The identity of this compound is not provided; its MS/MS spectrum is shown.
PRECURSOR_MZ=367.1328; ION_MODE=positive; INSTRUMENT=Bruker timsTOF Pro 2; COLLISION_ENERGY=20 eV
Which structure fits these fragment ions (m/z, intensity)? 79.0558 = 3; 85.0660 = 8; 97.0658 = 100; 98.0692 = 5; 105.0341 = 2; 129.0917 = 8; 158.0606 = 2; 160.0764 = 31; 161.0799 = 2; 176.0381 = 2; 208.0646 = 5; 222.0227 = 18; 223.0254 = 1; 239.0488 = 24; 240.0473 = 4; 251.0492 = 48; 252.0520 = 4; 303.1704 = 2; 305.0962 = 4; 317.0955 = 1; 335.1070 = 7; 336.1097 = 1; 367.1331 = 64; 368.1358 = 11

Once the [M+H]+ adduct is accounted for, M = 367.1328 - 1.0073 = 366.1255 Da.
Entry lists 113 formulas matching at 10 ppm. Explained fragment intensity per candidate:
C9H24ClFN6O4S +0.8 ppm, 43%
C15H16F2N6O3 +0.9 ppm, 55%
C17H22N2O5S +1.6 ppm, 53%
C19H19N4O2P +2.6 ppm, 45%
Fragment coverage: C17H22N2O5S equals C15H16F2N6O3. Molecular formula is C17H22N2O5S (+1.6 ppm, RDBE 8).
Identify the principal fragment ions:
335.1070 C16H19N2O4S+, loss of methanol (CH4O)
251.0492 C11H11N2O3S+, loss of C6H12O2
239.0488 C10H11N2O3S+, loss of C7H12O2
222.0227 C10H8NO3S+, loss of C7H15NO2
208.0646 C7H14NO4S+, loss of C10H9NO
160.0764 C10H10NO+, loss of C7H13NO4S
129.0917 C7H13O2+, loss of C10H10N2O3S
97.0658 C6H9O+, loss of C11H14N2O4S
85.0660 C5H9O+, loss of C12H14N2O4S
Cleaved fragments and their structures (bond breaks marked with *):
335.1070 *CC1(CNS(=O)(=O)c2nc(C)oc2-c2ccccc2)CCCO1
251.0492 *CNS(=O)(=O)c1nc(C)oc1-c1ccccc1
239.0488 *NS(=O)(=O)c1nc(C)oc1-c1ccccc1
222.0227 *S(=O)(=O)c1nc(C)oc1-c1ccccc1
What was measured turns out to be COCC1(CNS(=O)(=O)c2nc(C)oc2-c2ccccc2)CCCO1, i.e. C17H22N2O5S.
